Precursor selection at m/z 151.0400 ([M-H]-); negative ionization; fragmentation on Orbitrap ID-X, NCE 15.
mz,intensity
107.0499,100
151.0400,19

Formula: C8H8O3
